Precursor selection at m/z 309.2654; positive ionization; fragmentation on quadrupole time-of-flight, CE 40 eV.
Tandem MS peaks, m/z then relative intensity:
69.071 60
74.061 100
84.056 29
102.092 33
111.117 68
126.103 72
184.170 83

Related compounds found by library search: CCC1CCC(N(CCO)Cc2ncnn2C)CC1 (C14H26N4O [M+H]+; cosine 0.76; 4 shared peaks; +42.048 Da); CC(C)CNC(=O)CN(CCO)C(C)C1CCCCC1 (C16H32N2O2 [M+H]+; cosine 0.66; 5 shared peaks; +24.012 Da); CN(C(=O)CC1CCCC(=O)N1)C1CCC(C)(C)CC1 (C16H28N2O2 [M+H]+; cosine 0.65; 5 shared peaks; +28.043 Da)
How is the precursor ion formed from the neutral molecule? [M+H]+
exact_mass_neutral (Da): 308.2576
Formula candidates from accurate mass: C17H32N4O (+1.7 ppm), C14H33FN4O2 (-2.0 ppm), C10H29FN10 (+6.7 ppm)
Empirical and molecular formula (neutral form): C17H32N4O
Any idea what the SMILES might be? C(c1nnc(C)n1CCC)N(CCO)C(C)C1CCCCC1
Substance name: 2-[(1-cyclohexylethyl)[(5-methyl-4-propyl-4H-1,2,4-triazol-3-yl)methyl]amino]ethan-1-ol
